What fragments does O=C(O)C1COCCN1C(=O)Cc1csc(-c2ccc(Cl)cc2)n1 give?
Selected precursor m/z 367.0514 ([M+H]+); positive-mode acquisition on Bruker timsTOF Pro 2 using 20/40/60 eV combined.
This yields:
dominant, 30-100%: 367.0518 [C16H16ClN2O4S+] 207.9992 [C10H7ClNS+]. intermediate, 5-30%: 321.0462 [C15H14ClN2O2S+] 254.0040 235.9937 [C11H7ClNOS+] 138.0112 132.0664 [C5H10NO3+] 86.0611 [C4H8NO+].
